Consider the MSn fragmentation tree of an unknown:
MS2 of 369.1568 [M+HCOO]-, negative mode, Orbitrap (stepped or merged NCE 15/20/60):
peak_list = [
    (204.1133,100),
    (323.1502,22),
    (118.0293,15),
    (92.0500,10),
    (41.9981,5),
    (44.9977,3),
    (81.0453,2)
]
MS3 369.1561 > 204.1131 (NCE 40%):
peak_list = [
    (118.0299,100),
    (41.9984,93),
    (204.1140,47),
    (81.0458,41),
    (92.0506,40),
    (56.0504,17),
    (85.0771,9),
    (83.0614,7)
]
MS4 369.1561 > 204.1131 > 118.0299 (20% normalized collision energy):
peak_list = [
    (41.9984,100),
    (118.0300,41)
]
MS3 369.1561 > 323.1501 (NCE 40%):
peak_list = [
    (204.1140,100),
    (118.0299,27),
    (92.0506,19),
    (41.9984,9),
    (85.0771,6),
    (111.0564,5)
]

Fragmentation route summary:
C19H21N4O4- -(C8H7NO3)-> C11H14N3O- -(C4H10N2)-> C7H4NO-
C19H21N4O4- -(CH2O2)-> C18H19N4O2-
MolecularFormula: C18H20N4O2. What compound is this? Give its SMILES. O=C(Nc1ccccc1)N1CCN(C(=O)Nc2ccccc2)CC1. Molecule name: 1,4-Piperazinedicarboxanilide.
